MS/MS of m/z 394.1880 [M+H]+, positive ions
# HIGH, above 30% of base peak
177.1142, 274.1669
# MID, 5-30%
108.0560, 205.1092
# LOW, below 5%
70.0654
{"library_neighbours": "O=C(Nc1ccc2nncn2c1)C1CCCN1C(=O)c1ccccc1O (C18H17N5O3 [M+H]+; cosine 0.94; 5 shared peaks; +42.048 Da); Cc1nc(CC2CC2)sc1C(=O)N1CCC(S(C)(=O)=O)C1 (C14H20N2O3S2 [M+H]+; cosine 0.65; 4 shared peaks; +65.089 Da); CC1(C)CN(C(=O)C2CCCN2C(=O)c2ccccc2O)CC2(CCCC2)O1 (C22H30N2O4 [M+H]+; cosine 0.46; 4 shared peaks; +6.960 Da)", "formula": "C21H23N5O3", "groups": "amide; phenol; benzene ring; pyridine; pyrrolidine", "smiles": "CC(C)c1nnc2ccc(NC(=O)C3CCCN3C(=O)c3ccccc3O)cn12", "instrument": "Bruker timsTOF Pro 2", "collision_energy": "40 eV", "ccs": "202.8"}
